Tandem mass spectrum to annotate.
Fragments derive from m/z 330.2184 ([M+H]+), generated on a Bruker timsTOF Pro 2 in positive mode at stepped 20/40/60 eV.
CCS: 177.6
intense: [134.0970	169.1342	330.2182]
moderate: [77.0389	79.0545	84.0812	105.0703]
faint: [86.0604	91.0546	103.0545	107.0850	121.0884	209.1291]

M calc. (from [M+H]+): 330.2184 - 1.0073 = 329.2111 Da
Formula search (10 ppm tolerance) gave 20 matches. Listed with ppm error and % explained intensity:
C16H28FN3O3 -1.1 ppm, 97%
C19H27N3O2 +2.4 ppm, 99%
C12H24FN9O +7.1 ppm, 99%
C16H31N3O2S -7.8 ppm, 97%
C24H27N -9.8 ppm, 66%
Candidate C19H27N3O2 preferred (+2.4 ppm, RDBE 8); candidates such as C12H24FN9O achieve the same coverage only with more heteroatom kinds.
My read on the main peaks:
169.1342 C9H17N2O+, loss of C10H11NO
134.0970 C9H12N+, loss of C10H16N2O2
105.0703 C8H9+, loss of C11H19N3O2
103.0545 C8H7+, loss of C11H21N3O2
84.0812 C5H10N+, loss of C14H18N2O2; tetrahydropyridinium (piperidine type)
79.0545 C6H7+, loss of C13H21N3O2
77.0389 C6H5+, loss of C13H23N3O2; phenyl
Substructures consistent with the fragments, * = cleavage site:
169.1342 *N1CCCC(N2CCCC2=O)C1
134.0970 *CNc1c(C)cccc1C
105.0703 *c1c(C)cccc1C
103.0545 *c1c(C)cccc1C
This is 1-(1-{2-[(2,6-dimethylphenyl)amino]acetyl}piperidin-3-yl)pyrrolidin-2-one (C19H27N3O2): Cc1cccc(C)c1NCC(=O)N1CCCC(N2CCCC2=O)C1
